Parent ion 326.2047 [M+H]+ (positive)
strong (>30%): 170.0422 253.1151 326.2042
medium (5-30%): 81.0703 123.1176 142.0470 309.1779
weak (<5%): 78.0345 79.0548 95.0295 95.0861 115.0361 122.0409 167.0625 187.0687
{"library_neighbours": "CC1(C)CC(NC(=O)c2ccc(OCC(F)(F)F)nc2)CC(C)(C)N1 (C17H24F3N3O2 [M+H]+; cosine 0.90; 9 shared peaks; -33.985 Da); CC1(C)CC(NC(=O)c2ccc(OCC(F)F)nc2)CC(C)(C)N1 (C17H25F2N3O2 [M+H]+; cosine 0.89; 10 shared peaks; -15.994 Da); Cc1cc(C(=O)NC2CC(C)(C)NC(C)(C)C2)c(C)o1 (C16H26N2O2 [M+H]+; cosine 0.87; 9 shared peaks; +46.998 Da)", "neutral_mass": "325.1966", "formula": "C17H25F2N3O", "fragments": "253.1151 C13H15F2N2O+, 170.0422 C8H6F2NO+, 142.0470 C7H6F2N+", "smiles": "CC1(C)CC(NC(=O)c2ccc(C(C)(F)F)nc2)CC(C)(C)N1", "instrument": "Bruker timsTOF Pro 2", "collision_energy": "20/40/60 eV combined"}
